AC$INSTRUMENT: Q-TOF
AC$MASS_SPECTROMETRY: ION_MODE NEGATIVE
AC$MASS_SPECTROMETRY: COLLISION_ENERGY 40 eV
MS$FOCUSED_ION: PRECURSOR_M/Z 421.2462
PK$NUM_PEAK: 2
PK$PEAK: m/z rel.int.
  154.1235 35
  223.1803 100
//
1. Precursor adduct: [M+HCOO]-
2. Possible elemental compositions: C13H32N10OS (-0.3 ppm), C20H32N4O3 (+1.5 ppm), C18H29FN8 (-5.1 ppm), C20H35ClF2N2 (+6.1 ppm), C17H36N4O3S (-7.5 ppm); 25 CHNOPSFCl formulas within 10 ppm
3. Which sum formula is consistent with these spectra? C20H32N4O3
4. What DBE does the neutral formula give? 7
5. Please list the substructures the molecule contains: amide; urea; piperazine
6. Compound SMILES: CCc1ncc(CNC(=O)N2CCN(C(=O)CCC3CCCCC3)CC2)o1
7. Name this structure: 4-(3-cyclohexylpropanoyl)-N-[(2-ethyl-1,3-oxazol-5-yl)methyl]piperazine-1-carboxamide
